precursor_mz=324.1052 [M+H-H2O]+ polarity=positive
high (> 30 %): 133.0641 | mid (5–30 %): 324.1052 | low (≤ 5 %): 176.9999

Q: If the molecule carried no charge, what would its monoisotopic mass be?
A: 341.1086
Q: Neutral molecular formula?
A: C19H19NO3S
Q: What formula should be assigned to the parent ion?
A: C19H18NO2S+
Q: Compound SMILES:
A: c1c(C)ccc(C(=O)NCC(O)c2cc(-c3ccco3)cs2)c1C
Q: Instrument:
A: Orbitrap ID-X
Q: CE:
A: 20% (normalized)
